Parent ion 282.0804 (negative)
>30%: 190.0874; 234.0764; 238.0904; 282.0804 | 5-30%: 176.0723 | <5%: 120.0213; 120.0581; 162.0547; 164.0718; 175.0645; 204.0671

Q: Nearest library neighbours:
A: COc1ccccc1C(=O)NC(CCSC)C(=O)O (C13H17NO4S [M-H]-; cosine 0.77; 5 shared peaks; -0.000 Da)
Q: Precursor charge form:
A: [M-H]-
Q: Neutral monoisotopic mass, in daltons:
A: 283.0878
Q: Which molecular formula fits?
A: C13H17NO4S
Q: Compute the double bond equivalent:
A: 6
Q: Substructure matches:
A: carboxylic acid, amide, methoxy, thioether, benzene ring
Q: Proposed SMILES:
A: COc1ccc(C(=O)NC(CCSC)C(=O)O)cc1
Q: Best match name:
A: 2-[(4-methoxyphenyl)formamido]-4-(methylsulfanyl)butanoic acid
Q: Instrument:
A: Bruker timsTOF Pro 2
Q: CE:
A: 20 eV
Q: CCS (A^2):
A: 256.2
